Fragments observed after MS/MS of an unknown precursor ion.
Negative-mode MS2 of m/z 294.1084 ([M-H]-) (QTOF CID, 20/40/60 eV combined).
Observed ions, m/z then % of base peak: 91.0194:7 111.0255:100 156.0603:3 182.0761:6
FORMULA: C14H18FN3OS
SMILES: CC(C)(C)c1nnc(SCCOc2ccccc2F)[nH]1
